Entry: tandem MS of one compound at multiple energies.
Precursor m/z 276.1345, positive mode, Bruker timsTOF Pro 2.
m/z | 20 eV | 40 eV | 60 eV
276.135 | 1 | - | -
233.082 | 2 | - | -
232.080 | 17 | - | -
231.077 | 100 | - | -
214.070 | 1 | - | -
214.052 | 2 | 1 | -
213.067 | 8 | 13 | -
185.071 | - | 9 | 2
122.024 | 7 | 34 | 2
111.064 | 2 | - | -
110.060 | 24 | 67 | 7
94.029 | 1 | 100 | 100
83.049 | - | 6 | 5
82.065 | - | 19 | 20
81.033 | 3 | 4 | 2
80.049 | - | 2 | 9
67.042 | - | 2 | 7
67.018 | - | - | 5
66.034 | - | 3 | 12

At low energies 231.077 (C12H11N2O3+) dominates the spectrum; 94.029 (C5H4NO+) does so at high energies.
Adduct: [M+H]+
Formula: C14H17N3O3
Smiles: CN(C)C(CNC(=O)c1ncccc1O)c1ccco1
